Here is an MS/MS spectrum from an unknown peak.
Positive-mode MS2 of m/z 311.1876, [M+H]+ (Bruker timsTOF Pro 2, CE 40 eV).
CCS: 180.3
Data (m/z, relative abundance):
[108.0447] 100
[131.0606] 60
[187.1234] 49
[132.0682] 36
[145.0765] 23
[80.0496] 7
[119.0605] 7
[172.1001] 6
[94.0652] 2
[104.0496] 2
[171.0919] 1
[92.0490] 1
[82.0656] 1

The [M+H]+ assignment implies a neutral mass of 311.1876 - 1.0073 = 310.1803 Da.
Q: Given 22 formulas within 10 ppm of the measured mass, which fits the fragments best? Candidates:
C15H23FN4O2 -0.6 ppm, 100%
C16H27N2O2P -2.2 ppm, 100%
C18H22N4O +3.1 ppm, 100%
C15H26N4OS -7.8 ppm, 100%
Rather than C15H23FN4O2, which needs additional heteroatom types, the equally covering C18H22N4O is selected (+3.1 ppm, RDBE 10).
What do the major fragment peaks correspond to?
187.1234 C12H15N2+, loss of C6H8N2O
145.0765 C9H9N2+, loss of C9H14N2O
132.0682 C8H8N2+, loss of C10H15N2O
131.0606 C8H7N2+, loss of C10H16N2O
108.0447 C6H6NO+, loss of C12H17N3
Pieces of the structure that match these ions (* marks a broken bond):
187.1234 *C(CC(C)C)c1nc2ccccc2[nH]1
145.0765 *CC(*)c1nc2ccccc2[nH]1
132.0682 *C(*)c1nc2ccccc2[nH]1
131.0606 *C(*)c1nc2ccccc2[nH]1
Formula C18H22N4O - structure c1cccc2[nH]c(C(CC(C)C)NC(=O)c3cccn3C)nc12.
